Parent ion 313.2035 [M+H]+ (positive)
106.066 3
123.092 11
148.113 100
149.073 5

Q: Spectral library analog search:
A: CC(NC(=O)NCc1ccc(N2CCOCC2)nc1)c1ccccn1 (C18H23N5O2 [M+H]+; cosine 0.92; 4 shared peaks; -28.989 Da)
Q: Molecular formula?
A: C18H24N4O
Q: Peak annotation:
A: 149.073 C8H9N2O+, 148.113 C10H14N+, 123.092 C7H11N2+
Q: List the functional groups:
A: aniline nitrogen; urea; benzene ring; pyridine
Q: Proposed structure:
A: CCCNc1ccc(CNC(=O)NC(C)c2ccccn2)cc1
Q: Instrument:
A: Bruker timsTOF Pro 2
Q: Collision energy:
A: 20 eV
Q: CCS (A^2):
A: 180.7
